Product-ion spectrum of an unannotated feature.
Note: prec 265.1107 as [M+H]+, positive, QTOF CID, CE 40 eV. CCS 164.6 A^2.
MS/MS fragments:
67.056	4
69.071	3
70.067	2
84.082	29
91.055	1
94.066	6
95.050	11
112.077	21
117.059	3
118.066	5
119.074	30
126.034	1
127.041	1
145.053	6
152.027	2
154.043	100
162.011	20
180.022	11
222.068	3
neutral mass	264.1029
precursor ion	C14H18ClN2O+
fragments	162.011 C9H5ClN+, 154.043 C8H9ClN+, 119.074 C8H9N+, 112.077 C6H10NO+, 84.082 C5H10N+
formula	C14H17ClN2O
rdbe	7
groups	amide, primary amine, benzene ring, aryl chloride
smiles	O=C(C1CCCC1N)N1CCc2ccc(Cl)cc21
name	2-(6-chloro-2,3-dihydro-1H-indole-1-carbonyl)cyclopentan-1-amine
